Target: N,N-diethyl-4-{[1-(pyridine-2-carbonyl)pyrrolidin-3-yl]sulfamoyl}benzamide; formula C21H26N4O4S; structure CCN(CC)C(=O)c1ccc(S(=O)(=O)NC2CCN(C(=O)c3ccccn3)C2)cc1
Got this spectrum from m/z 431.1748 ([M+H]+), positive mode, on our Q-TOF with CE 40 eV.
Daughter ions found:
294.1242 (999), 106.0291 (410), 78.0338 (388), 175.0874 (332), 431.1750 (117), 358.0848 (106), 176.0991 (106), 146.0718 (77), 105.0337 (76), 135.0555 (76), 120.0446 (69), 148.1125 (63), 236.0496 (45)
CCS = 195.5
